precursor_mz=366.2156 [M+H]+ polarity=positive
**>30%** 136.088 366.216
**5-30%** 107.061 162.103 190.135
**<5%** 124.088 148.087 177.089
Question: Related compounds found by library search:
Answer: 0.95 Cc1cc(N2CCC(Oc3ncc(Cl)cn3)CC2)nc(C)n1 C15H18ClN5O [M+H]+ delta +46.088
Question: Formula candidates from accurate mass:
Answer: C15H32FN5S2 (0.0 ppm), C15H24FN9O (-1.3 ppm), C18H23N9 (+1.9 ppm), C13H29FN7O2P (-5.8 ppm); 32 CHNOPSFCl formulas within 10 ppm
Question: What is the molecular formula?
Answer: C18H23N9
Question: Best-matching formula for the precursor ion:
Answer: C18H24N9+
Question: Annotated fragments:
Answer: 190.135 C11H16N3+; 162.103 C9H12N3+; 136.088 C7H10N3+; 107.061 C6H7N2+
Question: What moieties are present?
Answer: piperidine, pyrazole, pyrimidine
Question: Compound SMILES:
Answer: Cc1cc(N2CCC(Nc3cc(-n4cccn4)nc(N)n3)CC2)nc(C)n1
Question: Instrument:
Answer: Bruker timsTOF Pro 2
Question: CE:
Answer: 20/40/60 eV combined
Question: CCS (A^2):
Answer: 183.6
